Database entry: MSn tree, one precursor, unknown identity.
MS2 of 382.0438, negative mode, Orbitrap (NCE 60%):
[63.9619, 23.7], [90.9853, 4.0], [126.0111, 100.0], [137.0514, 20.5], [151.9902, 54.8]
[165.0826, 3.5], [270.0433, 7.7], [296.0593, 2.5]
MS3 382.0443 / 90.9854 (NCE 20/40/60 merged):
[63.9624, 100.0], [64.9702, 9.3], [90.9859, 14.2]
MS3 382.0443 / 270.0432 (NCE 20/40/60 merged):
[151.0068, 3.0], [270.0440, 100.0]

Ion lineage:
C16H14ClFN3O3S-, minus C14H11ClFN3O gives C2H3O2S-
C16H14ClFN3O3S-, minus C2H5FO2S gives C14H9ClN3O-
What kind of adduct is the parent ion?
[M-H]-
Formula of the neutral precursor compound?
C16H15ClFN3O3S
Structure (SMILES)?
O=C(Cc1ccc(Cl)cn1)Nc1cc(N2CCCS2(=O)=O)ccc1F
